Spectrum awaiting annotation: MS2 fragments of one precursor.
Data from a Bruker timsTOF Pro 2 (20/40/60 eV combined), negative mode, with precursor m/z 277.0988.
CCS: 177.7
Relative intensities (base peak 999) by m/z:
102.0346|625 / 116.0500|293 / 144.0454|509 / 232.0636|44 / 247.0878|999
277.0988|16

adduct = [M-H]-
formula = C17H14N2O2
rdbe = 12
groups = amide, nitrile, benzene ring
smiles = c1cc(C#N)ccc1C(=O)NC1(c2ccccc2)COC1
name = 4-cyano-N-(3-phenyloxetan-3-yl)benzamide
